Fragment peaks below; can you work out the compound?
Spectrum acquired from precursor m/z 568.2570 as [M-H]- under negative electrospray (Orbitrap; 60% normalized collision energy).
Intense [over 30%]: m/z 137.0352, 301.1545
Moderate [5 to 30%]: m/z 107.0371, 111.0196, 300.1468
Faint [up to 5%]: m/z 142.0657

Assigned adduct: [M-H]-. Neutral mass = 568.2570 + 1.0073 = 569.2643 Da.
Only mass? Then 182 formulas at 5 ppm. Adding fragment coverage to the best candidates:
C26H49Cl2N3O2S2 -0.1 ppm, 100%
C26H40ClF4N3O4 -0.1 ppm, 100%
C25H40F4N3O5P +0.2 ppm, 100%
C32H35N5O5 +0.8 ppm, 100%
C26H41Cl2N7O3 -0.9 ppm, 100%
Tie-break: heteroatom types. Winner C32H35N5O5 (+0.8 ppm, RDBE 18); runner-up C26H41Cl2N7O3 needs more element kinds.
Can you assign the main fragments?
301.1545 C17H21N2O3-, loss of C15H13N3O2
142.0657 C10H8N-, loss of C22H26N4O5
137.0352 C6H5N2O2-, loss of C26H29N3O3
Identity: ML-18, C32H35N5O5, structure COc1ccc(C2(CNC(=O)C(Cc3c[nH]c4ccccc34)NC(=O)Nc3ccc([N+](=O)[O-])cc3)CCCCC2)cc1.
